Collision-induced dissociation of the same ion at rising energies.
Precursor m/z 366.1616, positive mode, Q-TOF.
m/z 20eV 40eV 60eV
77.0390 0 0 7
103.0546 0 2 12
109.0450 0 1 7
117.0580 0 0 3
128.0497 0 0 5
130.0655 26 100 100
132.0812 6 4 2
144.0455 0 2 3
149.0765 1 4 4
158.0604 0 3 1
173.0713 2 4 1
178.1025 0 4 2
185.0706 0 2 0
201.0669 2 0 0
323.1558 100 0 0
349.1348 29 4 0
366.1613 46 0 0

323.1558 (C20H20FN2O+) dominates at low energy and 130.0655 (C9H8N+) at high energy.
1. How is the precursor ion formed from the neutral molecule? [M+H]+
2. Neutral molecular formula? C21H20FN3O2
3. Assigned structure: C(C(=O)N1CCC(c2cccc(F)c2)C1)n1cc(C(N)=O)c2ccccc21
